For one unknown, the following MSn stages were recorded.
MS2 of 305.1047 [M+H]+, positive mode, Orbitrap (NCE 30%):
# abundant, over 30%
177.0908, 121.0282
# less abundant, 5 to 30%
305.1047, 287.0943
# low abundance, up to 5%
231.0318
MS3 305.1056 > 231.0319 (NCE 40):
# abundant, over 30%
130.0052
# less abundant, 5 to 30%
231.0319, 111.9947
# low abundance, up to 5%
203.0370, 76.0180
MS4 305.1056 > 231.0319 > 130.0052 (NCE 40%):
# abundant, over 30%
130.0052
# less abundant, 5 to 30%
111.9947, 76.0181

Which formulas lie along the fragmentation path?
C16H18ClN2O2+ -(C4H10O)-> C12H8ClN2O+
FORMULA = C16H17ClN2O2
SMILES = CCCCOc1ccc(C(=O)Nc2ccc(Cl)cn2)cc1
